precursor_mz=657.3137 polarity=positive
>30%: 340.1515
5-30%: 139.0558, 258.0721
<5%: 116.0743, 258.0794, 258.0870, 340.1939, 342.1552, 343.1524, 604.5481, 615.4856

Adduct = [2M+Na]+
Neutral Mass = 317.1627
Formula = C18H23NO4
Precursor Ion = C36H46N2NaO8+
Fragments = 340.1515 C18H23NNaO4+; 258.0721 C12H13NNaO4+
Smiles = O=C(O)C1CCN(C(=O)c2ccccc2OC2CCCCC2)C1
Instrument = Bruker timsTOF Pro 2
Collision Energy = 60 eV
Ccs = 249.7
